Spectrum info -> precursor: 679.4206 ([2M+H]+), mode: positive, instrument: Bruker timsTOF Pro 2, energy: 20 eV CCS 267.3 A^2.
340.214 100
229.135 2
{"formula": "C19H25N5O", "fragments": "340.214 C19H26N5O+", "groups": "amide; secondary amine; benzene ring; piperidine", "smiles": "Cc1ccc2c(c1)CCCN2C(=O)c1nnn(C2CCNCC2)c1C", "name": "6-methyl-1-[5-methyl-1-(piperidin-4-yl)-1H-1,2,3-triazole-4-carbonyl]-1,2,3,4-tetrahydroquinoline"}
